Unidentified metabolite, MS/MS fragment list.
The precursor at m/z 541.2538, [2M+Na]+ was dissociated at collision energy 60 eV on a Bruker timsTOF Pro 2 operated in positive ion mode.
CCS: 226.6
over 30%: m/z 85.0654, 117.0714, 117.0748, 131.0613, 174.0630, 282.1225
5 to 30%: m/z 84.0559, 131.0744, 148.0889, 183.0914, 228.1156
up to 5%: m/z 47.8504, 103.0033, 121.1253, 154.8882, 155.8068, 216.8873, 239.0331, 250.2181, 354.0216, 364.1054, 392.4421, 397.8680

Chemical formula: C14H17N3O2. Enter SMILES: CCc1cccnc1-c1noc(C(OC)C2CC2)n1.
